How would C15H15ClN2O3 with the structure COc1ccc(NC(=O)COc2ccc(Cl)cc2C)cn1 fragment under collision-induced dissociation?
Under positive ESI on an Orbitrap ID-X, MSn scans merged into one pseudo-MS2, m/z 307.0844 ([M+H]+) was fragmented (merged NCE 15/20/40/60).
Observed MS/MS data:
MZ = 307.0844; 165.0658; 166.0737; 151.0500; 124.0629; 123.0551; 109.0394; 108.0441; 150.0422; 95.0601; 137.0708; 80.0493
Abundance = 1000; 352; 319; 240; 136; 100; 81; 71; 55; 54; 40; 33
ion = C15H16ClN2O3+; C8H9N2O2+; C8H10N2O2+; C7H7N2O2+; C6H8N2O+; C6H7N2O+; C5H5N2O+; C6H6NO+; C7H6N2O2+; C5H7N2+; C7H9N2O+; C5H6N+
